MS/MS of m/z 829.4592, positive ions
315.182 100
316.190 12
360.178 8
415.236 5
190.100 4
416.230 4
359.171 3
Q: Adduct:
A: [2M+H]+
Q: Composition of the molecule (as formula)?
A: C22H30N4O4
Q: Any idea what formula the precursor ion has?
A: C44H61N8O8+
Q: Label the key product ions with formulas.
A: 315.182 C17H23N4O2+
Q: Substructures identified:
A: carbamate, pyridine, piperidine
Q: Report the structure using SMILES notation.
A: Cc1cc(=O)c(-c2noc(C3CCN(C(=O)OC(C)(C)C)C(C)C3)n2)c2n1CCC2
Q: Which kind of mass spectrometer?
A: Bruker timsTOF Pro 2
Q: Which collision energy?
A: 60 eV
Q: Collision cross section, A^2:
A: 280.6
